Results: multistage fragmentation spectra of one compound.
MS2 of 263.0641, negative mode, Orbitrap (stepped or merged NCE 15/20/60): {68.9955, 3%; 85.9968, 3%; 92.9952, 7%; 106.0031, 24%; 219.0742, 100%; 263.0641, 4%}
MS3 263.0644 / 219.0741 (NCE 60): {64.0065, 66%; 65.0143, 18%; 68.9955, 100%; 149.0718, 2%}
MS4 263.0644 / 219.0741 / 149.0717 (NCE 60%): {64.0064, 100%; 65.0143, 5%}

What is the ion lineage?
C10H10F3N2O3-, minus CO2 gives C9H10F3N2O-, minus CHF3 gives C8H9N2O-
Adduct	[M-H]-
Formula	C10H11F3N2O3
Smiles	O=C(O)c1cnn(C2CCCOC2)c1C(F)(F)F
